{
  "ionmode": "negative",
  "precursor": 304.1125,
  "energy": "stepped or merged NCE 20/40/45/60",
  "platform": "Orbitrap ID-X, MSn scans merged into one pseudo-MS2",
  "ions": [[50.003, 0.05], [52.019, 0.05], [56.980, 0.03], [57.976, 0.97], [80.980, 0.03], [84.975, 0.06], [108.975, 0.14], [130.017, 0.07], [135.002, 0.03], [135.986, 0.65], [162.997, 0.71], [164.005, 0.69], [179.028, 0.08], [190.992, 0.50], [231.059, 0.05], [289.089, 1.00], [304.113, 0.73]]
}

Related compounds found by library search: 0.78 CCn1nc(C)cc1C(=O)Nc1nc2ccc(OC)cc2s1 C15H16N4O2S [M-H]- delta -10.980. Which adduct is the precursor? [M-H]-. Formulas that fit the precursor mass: C15H19N3O2S (-0.1 ppm), C9H22Cl2FN5O (+4.0 ppm), C8H16FN9OS (+5.0 ppm); 22 CHNOPSFCl formulas within 5 ppm. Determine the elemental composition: C15H19N3O2S. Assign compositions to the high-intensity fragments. 289.089 C14H15N3O2S-, 231.059 C12H11N2OS-, 190.992 C8H3N2O2S-, 179.028 C8H7N2OS-, 164.005 C7H4N2OS-, 162.997 C7H3N2OS-, 52.019 C3H2N-, 50.003 C3N-. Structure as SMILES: COc1ccc2nc(NC(=O)CC3CCNCC3)sc2c1.
